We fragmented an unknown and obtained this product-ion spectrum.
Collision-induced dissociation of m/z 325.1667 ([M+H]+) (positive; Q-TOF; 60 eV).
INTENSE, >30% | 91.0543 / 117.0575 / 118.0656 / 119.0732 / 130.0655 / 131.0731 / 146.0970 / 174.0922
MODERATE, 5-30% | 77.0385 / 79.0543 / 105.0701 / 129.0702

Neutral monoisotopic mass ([M+H]+): 325.1667 - 1.0073 = 324.1594 Da
Even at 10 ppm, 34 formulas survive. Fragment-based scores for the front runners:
C15H21FN4O3 -1.1 ppm, 100%
C18H20N4O2 +2.5 ppm, 100%
C16H25N2O3P -2.6 ppm, 100%
C13H21ClN8 +5.1 ppm, 100%
C18H20N4O2 and C13H21ClN8 tie on the fragments. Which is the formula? C18H20N4O2 (+2.5 ppm, RDBE 11).
Assigned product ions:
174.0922 C11H12NO+, loss of C7H9N3O
146.0970 C10H12N+, loss of C8H9N3O2
131.0731 C9H9N+, loss of C9H12N3O2
130.0655 C9H8N+, loss of C9H13N3O2
119.0732 C8H9N+, loss of C10H12N3O2
118.0656 C8H8N+, loss of C10H13N3O2
117.0575 C8H7N+, loss of C10H14N3O2
91.0543 C7H7+, loss of C11H14N4O2; benzyl/tropylium
77.0385 C6H5+, loss of C12H16N4O2; phenyl
Output: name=5-cyclopropyl-N-{[3-(2-oxopyrrolidin-1-yl)phenyl]methyl}-1H-pyrazole-3-carboxamide; formula=C18H20N4O2; smiles=O=C(NCc1cccc(N2CCCC2=O)c1)c1cc(C2CC2)[nH]n1
